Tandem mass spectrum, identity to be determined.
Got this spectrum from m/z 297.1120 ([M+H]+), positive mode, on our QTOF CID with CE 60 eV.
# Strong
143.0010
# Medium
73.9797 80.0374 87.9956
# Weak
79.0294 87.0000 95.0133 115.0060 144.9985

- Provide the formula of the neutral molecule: C13H17ClN4O2
- Which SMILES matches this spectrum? CN(C)C(CNC(=O)c1c(Cl)cnn1C)c1ccco1
